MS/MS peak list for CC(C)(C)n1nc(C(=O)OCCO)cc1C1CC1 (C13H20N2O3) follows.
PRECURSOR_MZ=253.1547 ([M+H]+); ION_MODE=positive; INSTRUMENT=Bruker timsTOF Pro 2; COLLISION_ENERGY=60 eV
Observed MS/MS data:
MAJOR: [77.038, 135.056 [C7H7N2O+]]
MODERATE: [80.049]
MINOR: [78.047, 79.019]
CCS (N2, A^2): 160.3
